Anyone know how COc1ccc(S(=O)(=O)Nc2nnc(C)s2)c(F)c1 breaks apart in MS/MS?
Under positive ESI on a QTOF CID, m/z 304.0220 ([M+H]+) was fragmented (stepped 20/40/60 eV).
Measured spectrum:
{"mass_to_charge": [75.0227, 77.0386, 82.0212, 95.0293, 110.0166, 113.0401, 125.0400, 141.0350, 177.9740, 189.0021, 190.9991, 304.0226],
 "int": [7, 16, 11, 35, 40, 21, 20, 100, 6, 99, 6, 63],
 "label": ["C6H3+", "C6H5+", "C5H3F+", "C6H4F+", "", "C6H6FO+", "C7H6FO+", "", "C3H4N3O2S2+", "C7H6FO3S+", "", "C10H11FN3O3S2+"]}
CCS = 159.8
